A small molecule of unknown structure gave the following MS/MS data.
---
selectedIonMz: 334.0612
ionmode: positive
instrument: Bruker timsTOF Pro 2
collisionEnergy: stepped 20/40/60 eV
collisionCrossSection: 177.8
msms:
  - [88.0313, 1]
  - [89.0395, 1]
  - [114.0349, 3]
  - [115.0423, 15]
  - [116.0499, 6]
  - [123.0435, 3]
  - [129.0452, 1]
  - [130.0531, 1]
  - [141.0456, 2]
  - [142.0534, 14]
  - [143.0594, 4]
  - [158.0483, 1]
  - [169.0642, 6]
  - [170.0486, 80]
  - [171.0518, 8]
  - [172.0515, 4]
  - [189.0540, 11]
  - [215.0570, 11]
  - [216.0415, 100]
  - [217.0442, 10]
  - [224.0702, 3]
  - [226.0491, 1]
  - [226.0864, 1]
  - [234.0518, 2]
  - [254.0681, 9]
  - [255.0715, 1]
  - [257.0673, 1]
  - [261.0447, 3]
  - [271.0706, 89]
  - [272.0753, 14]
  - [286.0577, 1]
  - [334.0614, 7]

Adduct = [M+H]+
Neutral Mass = 333.0532
Precursor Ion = C13H12N5O4S+
Fragments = 271.0706 C12H9N5O3+, 254.0681 C12H8N5O2+, 172.0515 C9H6N3O+
Formula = C13H11N5O4S
Rdbe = 11
Groups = nitro, benzene ring, pyrazole
Smiles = CS(=O)Cc1noc(-c2ccn(-c3cccc([N+](=O)[O-])c3)n2)n1
Name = 3-(methanesulfinylmethyl)-5-[1-(3-nitrophenyl)-1H-pyrazol-3-yl]-1,2,4-oxadiazole
